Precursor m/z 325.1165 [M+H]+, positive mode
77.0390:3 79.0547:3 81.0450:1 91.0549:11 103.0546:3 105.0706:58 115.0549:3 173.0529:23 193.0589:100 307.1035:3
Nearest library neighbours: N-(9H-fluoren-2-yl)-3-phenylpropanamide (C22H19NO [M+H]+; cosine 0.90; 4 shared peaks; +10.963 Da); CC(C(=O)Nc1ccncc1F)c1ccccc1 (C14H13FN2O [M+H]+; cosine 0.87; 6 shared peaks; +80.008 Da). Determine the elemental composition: C16H15F3N2O2. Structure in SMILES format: O=C(CCc1ccccc1)Nc1cccn(CC(F)(F)F)c1=O. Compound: N-[2-oxo-1-(2,2,2-trifluoroethyl)-1,2-dihydropyridin-3-yl]-3-phenylpropanamide. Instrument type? Bruker timsTOF Pro 2. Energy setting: 40 eV. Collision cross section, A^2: 165.3.
